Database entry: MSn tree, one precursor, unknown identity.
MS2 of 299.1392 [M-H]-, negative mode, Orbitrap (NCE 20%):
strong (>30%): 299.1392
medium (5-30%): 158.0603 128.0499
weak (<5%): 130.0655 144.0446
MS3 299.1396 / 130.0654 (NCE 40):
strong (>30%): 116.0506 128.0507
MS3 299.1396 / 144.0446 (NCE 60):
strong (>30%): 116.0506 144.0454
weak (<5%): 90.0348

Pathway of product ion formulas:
C17H19N2O3-, minus C8H11NO3 gives C9H8N-
C17H19N2O3-, minus C8H13NO2 gives C9H6NO-
Q: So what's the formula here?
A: C17H20N2O3
Q: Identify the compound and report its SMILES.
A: COc1ccc2nccc(C(=O)NCC3CCOCC3)c2c1
